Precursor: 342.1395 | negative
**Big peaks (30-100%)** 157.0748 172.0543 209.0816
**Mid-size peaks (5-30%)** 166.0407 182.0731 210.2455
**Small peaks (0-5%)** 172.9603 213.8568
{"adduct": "[M-H]-", "formula": "C17H21N5OS", "smiles": "COC(C)(C)c1nsc(NCc2ccc(-n3cccn3)cc2C)n1", "instrument": "Bruker timsTOF Pro 2", "collision_energy": "60 eV", "ccs": "190.3"}
